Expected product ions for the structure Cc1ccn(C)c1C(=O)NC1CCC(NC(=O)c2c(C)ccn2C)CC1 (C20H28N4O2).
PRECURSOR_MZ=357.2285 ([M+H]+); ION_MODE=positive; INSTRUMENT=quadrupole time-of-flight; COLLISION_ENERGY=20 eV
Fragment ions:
++ 5–30 %: 96.082 [C6H10N+]
+++ > 30 %: 122.061 [C7H8NO+],262.155 [C14H20N3O2+]
